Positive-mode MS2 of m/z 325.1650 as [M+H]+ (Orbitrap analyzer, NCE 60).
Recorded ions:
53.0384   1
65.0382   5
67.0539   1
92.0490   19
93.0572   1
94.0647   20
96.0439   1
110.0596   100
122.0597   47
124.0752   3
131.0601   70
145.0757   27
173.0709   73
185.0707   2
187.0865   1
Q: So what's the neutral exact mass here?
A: 324.1586
Q: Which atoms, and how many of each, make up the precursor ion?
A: C18H21N4O2+
Q: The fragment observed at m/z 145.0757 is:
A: C9H9N2+
Q: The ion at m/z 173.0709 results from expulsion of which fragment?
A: C8H12N2O
Q: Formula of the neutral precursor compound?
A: C18H20N4O2
Q: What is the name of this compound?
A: 3-(1H-1,3-BENZODIAZOL-2-YL)-N-[(2-METHOXYPYRIDIN-3-YL)METHYL]-N-METHYLPROPANAMIDE
Q: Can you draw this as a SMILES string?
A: [nH]1c(CCC(=O)N(C)Cc2cccnc2OC)nc2ccccc12
